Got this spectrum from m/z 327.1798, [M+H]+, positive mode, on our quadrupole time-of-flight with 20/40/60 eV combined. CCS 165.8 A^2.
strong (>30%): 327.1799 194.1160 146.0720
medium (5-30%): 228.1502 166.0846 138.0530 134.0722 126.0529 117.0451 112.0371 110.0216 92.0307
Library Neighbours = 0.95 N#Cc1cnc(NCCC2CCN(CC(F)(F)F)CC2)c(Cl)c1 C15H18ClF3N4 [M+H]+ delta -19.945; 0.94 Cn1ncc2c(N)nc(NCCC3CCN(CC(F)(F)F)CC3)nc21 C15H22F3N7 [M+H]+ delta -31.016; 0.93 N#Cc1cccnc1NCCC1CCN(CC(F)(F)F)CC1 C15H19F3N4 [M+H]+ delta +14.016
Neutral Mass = 326.1718
Candidate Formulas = C11H27N4O5P (+1.9 ppm), C16H21F3N4 (+2.1 ppm), C10H23FN6O5 (+3.5 ppm), C18H22N4O2 (-5.4 ppm), C9H24FN8O2P (-5.7 ppm); 31 CHNOPSFCl formulas within 10 ppm
Formula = C16H21F3N4
Fragments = 194.1160 C9H15F3N+, 146.0720 C8H8N3+, 138.0530 C5H7F3N+, 126.0529 C4H7F3N+, 112.0371 C3H5F3N+
Smiles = Cc1ccc(NCCC2CCN(CC(F)(F)F)CC2)nc1C#N
